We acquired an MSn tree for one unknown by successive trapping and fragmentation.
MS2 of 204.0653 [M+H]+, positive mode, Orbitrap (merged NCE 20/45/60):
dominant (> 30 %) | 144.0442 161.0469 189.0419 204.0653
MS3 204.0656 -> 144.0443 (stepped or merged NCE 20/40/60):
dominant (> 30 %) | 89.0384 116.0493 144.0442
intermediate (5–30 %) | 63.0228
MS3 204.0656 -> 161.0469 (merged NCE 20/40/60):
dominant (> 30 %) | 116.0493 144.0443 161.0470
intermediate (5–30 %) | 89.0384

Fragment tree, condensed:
C11H10NO3+ -(C2H4O2)-> C9H6NO+
C11H10NO3+ -(C2H3O)-> C9H7NO2+
What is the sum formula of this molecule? C11H9NO3
Which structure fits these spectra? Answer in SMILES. COc1ccc(C(=O)O)c2cnccc12
Identified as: 5-methoxyisoquinoline-8-carboxylic acid
